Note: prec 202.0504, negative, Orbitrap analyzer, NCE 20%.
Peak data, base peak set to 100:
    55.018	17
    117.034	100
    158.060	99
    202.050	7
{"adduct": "[M-H]-", "candidate_formulas": "C9H11F2NS (-1.7 ppm), C5H10N5O2P (+2.3 ppm), C11H9NO3 (-2.8 ppm), C6H9F4NO2 (+3.6 ppm); 5 CHNOPSFCl formulas within 5 ppm", "formula": "C11H9NO3", "fragments": "158.060 C10H8NO-", "smiles": "Cc1nc(-c2ccccc2)oc1C(=O)O"}
